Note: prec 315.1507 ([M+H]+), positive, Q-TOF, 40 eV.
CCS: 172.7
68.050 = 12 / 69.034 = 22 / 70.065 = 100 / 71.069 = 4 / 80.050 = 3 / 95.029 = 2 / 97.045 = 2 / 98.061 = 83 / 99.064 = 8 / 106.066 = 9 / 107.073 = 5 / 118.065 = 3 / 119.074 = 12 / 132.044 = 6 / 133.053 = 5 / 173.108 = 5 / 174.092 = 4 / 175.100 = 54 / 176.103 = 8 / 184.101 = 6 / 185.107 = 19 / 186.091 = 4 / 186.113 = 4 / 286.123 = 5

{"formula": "C18H19FN2O2", "precursor_ion": "C18H20FN2O2+", "fragments": "185.107 C12H13N2+; 175.100 C11H13NO+; 132.044 C8H6NO+; 107.073 C7H9N+; 98.061 C5H8NO+; 70.065 C4H8N+; 69.034 C4H5O+; 68.050 C4H6N+", "diagnostic_ions": "70.065 = pyrrolinium (proline/pyrrolidine immonium)", "smiles": "O=C(Nc1cccc(COc2cccc(F)c2)c1)C1CCNC1"}
